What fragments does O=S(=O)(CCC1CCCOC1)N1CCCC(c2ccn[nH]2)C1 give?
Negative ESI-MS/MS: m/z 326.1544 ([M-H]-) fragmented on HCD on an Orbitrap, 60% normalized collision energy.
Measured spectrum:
63.9623 11
81.0457 25
148.0883 5
150.1039 100
